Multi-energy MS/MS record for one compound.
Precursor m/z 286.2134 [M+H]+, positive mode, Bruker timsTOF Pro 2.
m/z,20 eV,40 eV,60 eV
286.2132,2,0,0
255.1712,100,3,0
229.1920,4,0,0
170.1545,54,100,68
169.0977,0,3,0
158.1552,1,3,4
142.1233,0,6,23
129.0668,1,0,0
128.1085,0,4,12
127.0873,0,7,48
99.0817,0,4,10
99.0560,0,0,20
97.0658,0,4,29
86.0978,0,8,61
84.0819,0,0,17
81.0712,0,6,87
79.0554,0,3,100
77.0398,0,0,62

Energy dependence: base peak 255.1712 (C13H23N2O3+) at low CE -> 79.0554 (C6H7+) at high CE.
- Fragment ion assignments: 255.1712 C13H23N2O3+, 170.1545 C10H20NO+, 142.1233 C8H16NO+, 128.1085 C7H14NO+, 127.0873 C6H11N2O+, 99.0817 C6H11O+, 99.0560 C4H7N2O+, 97.0658 C6H9O+
- Proposed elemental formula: C14H27N3O3
- Write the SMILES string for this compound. CCCN(CCC(=O)NC(=O)NC)CC1CCCCO1
